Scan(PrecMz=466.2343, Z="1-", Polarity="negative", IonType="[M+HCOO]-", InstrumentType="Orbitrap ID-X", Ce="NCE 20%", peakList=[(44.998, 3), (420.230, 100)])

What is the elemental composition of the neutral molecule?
C25H31N3O3
Which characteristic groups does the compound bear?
amide, urea, benzene ring, pyrrolidine
Proposed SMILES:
C(CNC(=O)c1ccc(NC(=O)N2CCC(C3CCOCC3)C2)cc1)c1ccccc1
